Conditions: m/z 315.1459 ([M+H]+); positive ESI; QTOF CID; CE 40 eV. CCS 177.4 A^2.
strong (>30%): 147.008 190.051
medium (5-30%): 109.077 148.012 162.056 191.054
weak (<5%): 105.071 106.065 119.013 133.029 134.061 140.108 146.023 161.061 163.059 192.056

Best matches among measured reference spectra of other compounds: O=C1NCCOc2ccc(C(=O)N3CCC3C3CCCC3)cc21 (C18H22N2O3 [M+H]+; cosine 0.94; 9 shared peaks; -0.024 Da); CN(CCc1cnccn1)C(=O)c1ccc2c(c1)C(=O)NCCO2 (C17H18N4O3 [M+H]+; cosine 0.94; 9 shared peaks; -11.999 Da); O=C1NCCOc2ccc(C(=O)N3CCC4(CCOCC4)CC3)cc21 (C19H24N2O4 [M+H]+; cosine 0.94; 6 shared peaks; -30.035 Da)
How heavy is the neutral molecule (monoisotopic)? 314.1379
Proposed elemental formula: C16H18N4O3
Write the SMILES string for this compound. Cn1ccc(CCNC(=O)c2ccc3c(c2)C(=O)NCCO3)n1
Identity: N-[2-(1-methyl-1H-pyrazol-3-yl)ethyl]-5-oxo-2,3,4,5-tetrahydro-1,4-benzoxazepine-7-carboxamide
